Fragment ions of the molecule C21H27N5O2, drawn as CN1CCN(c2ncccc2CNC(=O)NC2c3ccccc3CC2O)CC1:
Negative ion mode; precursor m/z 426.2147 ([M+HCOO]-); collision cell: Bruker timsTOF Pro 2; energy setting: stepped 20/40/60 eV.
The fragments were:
```
130.066 = 47
148.076 = 16
231.125 = 58
352.214 = 4
362.199 = 82
380.210 = 100
426.214 = 8
```
Collision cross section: 209.0
